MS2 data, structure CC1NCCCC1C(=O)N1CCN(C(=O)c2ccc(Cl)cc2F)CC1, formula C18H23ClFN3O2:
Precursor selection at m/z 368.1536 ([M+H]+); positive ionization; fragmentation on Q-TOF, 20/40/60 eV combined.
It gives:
#Mass  height  assignment
70.0656  0.05  C4H8N+
82.0654  0.04  C5H8N+
98.0970  0.44  C6H12N+
126.0921  0.34  C7H12NO+
128.9906  0.05  C6H3ClF+
156.9858  0.68  C7H3ClFO+
200.0268  0.05  C9H8ClFNO+
226.0428  0.18  C11H10ClFNO+
243.0695  0.14  C11H13ClFN2O+
325.1113  0.35  C16H19ClFN2O2+
368.1538  1.00  C18H24ClFN3O2+
CCS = 191.8
